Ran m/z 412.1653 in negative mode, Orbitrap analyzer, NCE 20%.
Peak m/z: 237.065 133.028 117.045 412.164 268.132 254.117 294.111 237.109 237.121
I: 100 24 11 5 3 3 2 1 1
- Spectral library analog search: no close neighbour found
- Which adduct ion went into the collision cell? [M-H]-
- What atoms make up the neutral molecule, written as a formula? C25H23N3O3
- Which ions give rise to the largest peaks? 237.065 C14H9N2O2-; 117.045 C7H5N2-
- Translate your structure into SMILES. CCc1cccc(C)c1NC(=O)COc1ccccc1C(=O)Nc1ccc(C#N)cc1
